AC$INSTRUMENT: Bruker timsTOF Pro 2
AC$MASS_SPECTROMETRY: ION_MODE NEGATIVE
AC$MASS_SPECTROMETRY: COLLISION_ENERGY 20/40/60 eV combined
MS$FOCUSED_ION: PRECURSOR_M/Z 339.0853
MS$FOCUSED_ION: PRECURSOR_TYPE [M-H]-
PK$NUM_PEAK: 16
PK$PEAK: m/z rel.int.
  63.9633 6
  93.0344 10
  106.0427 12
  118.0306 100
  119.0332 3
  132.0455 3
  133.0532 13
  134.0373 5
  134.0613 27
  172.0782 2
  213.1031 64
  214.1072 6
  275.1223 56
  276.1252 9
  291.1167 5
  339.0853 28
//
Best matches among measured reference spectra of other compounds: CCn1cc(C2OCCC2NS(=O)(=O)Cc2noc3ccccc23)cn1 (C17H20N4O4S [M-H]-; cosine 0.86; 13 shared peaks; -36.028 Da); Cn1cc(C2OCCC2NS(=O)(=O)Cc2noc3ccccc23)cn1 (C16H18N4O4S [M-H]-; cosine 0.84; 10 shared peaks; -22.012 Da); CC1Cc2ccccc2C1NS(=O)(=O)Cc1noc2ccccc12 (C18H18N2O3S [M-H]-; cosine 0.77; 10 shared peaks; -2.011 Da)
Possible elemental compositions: C17H15F3O4 (+1.0 ppm), C11H21Cl2F3N2O2 (-1.9 ppm), C15H20N2O3S2 (+3.1 ppm), C12H16ClF3N4O2 (+3.5 ppm), C13H22Cl2N2O4 (-9.1 ppm); 92 CHNOPSFCl formulas within 10 ppm
Which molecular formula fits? C15H20N2O3S2
Which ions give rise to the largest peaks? 134.0613 C8H8NO-, 133.0532 C8H7NO-, 118.0306 C7H4NO-
Elucidated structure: CCSC1CCC(NS(=O)(=O)Cc2noc3ccccc23)C1
